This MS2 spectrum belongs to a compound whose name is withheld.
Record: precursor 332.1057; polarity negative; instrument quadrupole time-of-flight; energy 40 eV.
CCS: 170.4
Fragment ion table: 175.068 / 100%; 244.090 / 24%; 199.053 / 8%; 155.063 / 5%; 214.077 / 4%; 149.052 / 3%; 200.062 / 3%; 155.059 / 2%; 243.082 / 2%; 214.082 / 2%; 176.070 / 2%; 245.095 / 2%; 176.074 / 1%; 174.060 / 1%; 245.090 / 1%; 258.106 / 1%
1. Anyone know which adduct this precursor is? [M-H]-
2. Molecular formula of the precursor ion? C16H15FN3O4-
3. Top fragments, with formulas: 244.090 C13H11FN3O-, 214.077 C12H9FN3-, 175.068 C10H8FN2-
4. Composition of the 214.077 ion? C12H9FN3-
5. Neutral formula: C16H16FN3O4
6. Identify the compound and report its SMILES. Cc1nc2cc(F)cc(C(=O)N3CCOC(C(=O)O)C3)c2nc1C
